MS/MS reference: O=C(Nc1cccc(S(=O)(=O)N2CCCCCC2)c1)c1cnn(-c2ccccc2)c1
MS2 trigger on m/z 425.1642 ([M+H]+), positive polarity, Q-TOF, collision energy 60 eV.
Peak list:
70.0666[4.9] 84.0817[3.9] 98.0974[28.1] 116.0504[7.9] 144.0451[9.0]
171.0561[100.0] 190.0659[12.8] 205.0771[6.3] 215.0615[7.2] 217.0770[24.9]
242.0726[28.9] 260.0824[17.5]
